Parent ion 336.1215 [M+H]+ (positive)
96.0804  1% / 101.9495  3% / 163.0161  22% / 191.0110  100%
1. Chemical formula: C15H17F4NO3
2. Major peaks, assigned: 191.0110 C8H3F4O+, 163.0161 C7H3F4+
3. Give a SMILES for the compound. COCC1(O)CCN(C(=O)c2cc(C(F)(F)F)ccc2F)CC1
4. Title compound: 1-[2-fluoro-5-(trifluoromethyl)benzoyl]-4-(methoxymethyl)piperidin-4-ol
5. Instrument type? Orbitrap ID-X
6. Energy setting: NCE 60
